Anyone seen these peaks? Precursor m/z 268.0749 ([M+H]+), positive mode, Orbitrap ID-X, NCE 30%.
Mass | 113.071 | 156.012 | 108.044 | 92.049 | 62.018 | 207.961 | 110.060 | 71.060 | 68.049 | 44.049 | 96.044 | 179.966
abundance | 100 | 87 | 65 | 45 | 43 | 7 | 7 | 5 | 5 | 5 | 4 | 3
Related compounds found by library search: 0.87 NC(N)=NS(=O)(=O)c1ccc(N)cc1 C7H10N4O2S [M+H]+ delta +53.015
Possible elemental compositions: C11H13N3O3S (-0.5 ppm), C10H15ClFNO4 (+1.0 ppm), C11H11ClFN5 (-4.0 ppm), C8H14FN3O4S (-4.8 ppm); 14 CHNOPSFCl formulas within 5 ppm
State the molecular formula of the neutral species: C11H13N3O3S
Which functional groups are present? aniline nitrogen; sulfonamide; benzene ring
Can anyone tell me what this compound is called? sulfisoxazole
What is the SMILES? Cc1noc(NS(=O)(=O)c2ccc(N)cc2)c1C
